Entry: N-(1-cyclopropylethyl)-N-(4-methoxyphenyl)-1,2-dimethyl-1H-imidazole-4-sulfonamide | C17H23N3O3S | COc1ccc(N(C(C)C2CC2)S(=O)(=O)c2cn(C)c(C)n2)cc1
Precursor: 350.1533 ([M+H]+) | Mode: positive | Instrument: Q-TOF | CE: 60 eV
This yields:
+++ [> 30 %]: 108.0447 | ++ [5–30 %]: 80.0495 / 95.0491 / 122.0602 / 123.0682 / 149.1077 | + [≤ 5 %]: 97.0757 / 136.0764
